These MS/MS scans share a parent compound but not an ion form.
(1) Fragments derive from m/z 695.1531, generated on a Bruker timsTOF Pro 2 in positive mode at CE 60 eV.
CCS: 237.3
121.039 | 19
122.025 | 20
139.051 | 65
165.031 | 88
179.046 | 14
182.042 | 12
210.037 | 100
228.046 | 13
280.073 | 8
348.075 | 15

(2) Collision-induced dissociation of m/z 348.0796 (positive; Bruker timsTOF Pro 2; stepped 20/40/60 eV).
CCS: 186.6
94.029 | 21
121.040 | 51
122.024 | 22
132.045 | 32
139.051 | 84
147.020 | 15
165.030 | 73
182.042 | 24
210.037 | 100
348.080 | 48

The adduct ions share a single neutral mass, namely 347.0729 from 695.1531 as [2M+H]+, 347.0723 from 348.0796 as [M+H]+.
Question: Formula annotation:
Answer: C16H11F2N3O4
Question: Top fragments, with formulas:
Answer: from the [2M+H]+ precursor, 210.037 C10H6F2NO2+, 139.051 C6H7N2O2+, 121.039 C6H5N2O+
Question: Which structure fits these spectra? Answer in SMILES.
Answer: O=C(Nc1cc(-c2ccc(OC(F)F)cc2)no1)c1cc[nH]c(=O)c1
